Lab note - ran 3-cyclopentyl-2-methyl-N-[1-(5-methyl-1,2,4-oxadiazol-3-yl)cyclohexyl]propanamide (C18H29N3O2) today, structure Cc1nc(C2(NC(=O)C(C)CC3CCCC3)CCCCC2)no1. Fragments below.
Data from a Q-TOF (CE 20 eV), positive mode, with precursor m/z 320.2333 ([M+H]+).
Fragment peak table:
<mz_array>98.0969 111.1173 123.0922 139.1125 156.1393 165.1028 182.1294 236.2019 320.2342</mz_array>
<intensity_array>0.218 0.345 0.211 0.060 0.277 0.490 1.000 0.043 0.475</intensity_array>
<ion>"C6H12N+" "C8H15+" "C7H11N2+" "C9H15O+" "C9H18NO+" "C9H13N2O+" "C9H16N3O+" "C15H26NO+" "C18H30N3O2+"</ion>
